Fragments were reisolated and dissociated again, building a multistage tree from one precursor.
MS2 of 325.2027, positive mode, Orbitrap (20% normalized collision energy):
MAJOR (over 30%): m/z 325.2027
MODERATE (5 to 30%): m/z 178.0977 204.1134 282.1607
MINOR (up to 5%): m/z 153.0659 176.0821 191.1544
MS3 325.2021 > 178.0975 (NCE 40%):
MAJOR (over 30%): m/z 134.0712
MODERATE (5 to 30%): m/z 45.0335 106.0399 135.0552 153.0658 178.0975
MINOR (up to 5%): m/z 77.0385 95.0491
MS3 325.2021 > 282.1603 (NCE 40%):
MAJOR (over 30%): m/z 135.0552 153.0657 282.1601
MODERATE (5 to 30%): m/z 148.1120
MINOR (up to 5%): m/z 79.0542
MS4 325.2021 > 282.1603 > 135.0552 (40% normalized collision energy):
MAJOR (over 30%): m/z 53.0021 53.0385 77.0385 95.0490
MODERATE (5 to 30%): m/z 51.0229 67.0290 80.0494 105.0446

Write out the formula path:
C19H25N4O+ -(C10H13N)-> C9H12N3O+
C19H25N4O+ -(C2H5N)-> C17H20N3O+ -(C10H13N)-> C7H7N2O+
Q: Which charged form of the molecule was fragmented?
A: [M+H]+
Q: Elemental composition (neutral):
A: C19H24N4O
Q: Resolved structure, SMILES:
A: Cc1cccc(N2CCN(C(=O)c3cc(C4CC4)[nH]n3)CC2)c1C
Q: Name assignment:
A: 1-(3-CYCLOPROPYL-1H-PYRAZOLE-5-CARBONYL)-4-(2,3-DIMETHYLPHENYL)PIPERAZINE
